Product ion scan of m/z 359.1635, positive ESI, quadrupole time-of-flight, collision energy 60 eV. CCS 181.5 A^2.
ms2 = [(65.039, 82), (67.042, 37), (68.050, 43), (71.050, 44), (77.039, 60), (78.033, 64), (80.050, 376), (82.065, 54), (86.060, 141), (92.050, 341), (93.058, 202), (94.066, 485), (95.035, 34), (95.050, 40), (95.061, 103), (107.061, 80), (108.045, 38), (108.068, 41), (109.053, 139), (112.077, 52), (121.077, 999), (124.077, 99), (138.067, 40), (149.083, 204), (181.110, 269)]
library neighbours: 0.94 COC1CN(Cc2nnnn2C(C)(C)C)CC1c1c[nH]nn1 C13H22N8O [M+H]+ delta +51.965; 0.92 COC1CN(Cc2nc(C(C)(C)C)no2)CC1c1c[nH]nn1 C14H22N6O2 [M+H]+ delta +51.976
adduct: [M+H]+
formula: C17H19FN6O2
fragments: 94.066 C6H8N+; 92.050 C6H6N+; 80.050 C5H6N+
rdbe: 11
groups: methoxy, tertiary amine, benzene ring, pyrrolidine, aryl fluoride
smiles: COC1CN(Cc2nc(Cc3cccc(F)c3)no2)CC1c1c[nH]nn1
